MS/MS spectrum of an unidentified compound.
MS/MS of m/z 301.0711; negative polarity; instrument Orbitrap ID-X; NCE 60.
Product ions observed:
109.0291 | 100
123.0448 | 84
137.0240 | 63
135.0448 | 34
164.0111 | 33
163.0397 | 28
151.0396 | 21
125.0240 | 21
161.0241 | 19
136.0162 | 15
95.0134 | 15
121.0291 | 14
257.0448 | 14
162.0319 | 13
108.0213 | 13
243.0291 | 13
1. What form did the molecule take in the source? [M-H]-
2. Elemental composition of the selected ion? C16H13O6-
3. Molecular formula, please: C16H14O6
4. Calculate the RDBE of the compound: 10
5. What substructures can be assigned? phenol; alcohol; benzene ring
6. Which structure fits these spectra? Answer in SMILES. Oc1cc2c(cc1O)C1c3ccc(O)c(O)c3OCC1(O)C2
7. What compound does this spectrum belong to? Hematoxylin
8. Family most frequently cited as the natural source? Fabaceae
